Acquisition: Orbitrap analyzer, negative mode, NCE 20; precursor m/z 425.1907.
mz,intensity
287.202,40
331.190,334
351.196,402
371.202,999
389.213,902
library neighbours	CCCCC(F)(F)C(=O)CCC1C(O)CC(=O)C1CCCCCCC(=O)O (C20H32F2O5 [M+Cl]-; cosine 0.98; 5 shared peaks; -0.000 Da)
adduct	[M+Cl]-
formula	C20H32F2O5
fragments	389.213 C20H31F2O5-, 371.202 C20H29F2O4-, 351.196 C20H28FO4-, 331.190 C20H27O4-
neutral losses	ClH (hydrogen chloride) to 389.213
smiles	CCCCC(F)(F)C1(O)CCC2C(CC(=O)C2CCCCCCC(=O)O)O1
name	Lubiprostone
